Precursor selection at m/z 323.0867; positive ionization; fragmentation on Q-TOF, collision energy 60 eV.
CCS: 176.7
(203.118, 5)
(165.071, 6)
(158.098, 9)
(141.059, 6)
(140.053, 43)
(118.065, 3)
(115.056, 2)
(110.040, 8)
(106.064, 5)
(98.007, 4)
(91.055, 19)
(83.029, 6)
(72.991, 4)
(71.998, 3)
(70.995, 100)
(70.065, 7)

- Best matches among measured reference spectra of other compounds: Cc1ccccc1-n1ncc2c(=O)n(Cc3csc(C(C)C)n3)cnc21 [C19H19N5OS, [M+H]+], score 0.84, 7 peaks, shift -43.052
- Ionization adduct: [M+H]+
- Which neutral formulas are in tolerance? C15H15FN2O3S (+2.1 ppm), C15H18ClF3S (+7.6 ppm), C12H19FN2O3S2 (-8.3 ppm); 86 CHNOPSFCl formulas within 10 ppm
- What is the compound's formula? C15H15FN2O3S
- Label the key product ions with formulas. 140.053 C7H10NS+; 110.040 C6H5FN+
- Enter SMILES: OC(=O)c1cc(NC(=O)Cc2csc(C(C)C)n2)ccc1F
